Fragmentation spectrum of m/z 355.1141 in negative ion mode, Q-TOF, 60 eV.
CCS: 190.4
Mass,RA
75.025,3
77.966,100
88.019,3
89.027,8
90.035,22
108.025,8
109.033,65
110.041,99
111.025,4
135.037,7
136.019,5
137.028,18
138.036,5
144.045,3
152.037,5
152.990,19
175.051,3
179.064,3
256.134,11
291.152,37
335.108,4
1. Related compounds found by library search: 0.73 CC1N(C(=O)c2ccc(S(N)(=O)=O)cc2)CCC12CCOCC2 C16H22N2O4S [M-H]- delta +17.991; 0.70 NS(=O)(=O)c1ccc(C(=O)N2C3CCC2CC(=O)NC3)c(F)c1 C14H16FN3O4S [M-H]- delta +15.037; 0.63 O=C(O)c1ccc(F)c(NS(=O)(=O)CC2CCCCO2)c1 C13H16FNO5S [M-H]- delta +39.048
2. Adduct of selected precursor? [M-H]-
3. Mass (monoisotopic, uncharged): 356.1206
4. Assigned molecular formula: C16H21FN2O4S
5. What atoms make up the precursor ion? C16H20FN2O4S-
6. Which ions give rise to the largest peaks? 110.041 C6H5FN-, 90.035 C6H4N-, 77.966 NO2S-
7. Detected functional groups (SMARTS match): amide; sulfonamide; benzene ring; pyrrolidine; aryl fluoride
8. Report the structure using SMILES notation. O=S(N)(=O)c1ccc(C(=O)N2CCC3(CCOCC3)C2C)cc1F
